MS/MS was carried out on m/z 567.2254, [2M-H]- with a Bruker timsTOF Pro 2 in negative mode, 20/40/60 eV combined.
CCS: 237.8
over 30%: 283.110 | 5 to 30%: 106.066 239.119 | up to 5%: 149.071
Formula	C16H16N2O3
Fragments	283.110 C16H15N2O3-, 239.119 C15H15N2O-, 106.066 C7H8N-
Smiles	Cc1ccc(C(=O)NCc2cccc(C(=O)O)c2)c(C)n1
Name	3-{[(2,6-dimethylpyridin-3-yl)formamido]methyl}benzoic acid
